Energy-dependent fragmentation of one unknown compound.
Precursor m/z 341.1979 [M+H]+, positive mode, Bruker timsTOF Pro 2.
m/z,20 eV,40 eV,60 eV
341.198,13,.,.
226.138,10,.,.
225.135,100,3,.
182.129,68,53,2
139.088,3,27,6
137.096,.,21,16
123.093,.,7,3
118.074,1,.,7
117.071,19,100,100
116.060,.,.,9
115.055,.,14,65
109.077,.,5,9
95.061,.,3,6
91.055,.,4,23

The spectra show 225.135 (C10H17N4O2+) as the strongest signal at low energy, with 117.071 (C9H9+) taking its place at high energy.
Annotate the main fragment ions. 225.135 C10H17N4O2+; 182.129 C9H16N3O+; 139.088 C7H11N2O+; 117.071 C9H9+; 115.055 C9H7+; 91.055 C7H7+. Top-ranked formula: C19H24N4O2. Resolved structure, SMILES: CCn1cc(C2CN(C(=O)NC3CCc4ccccc43)CCO2)cn1.
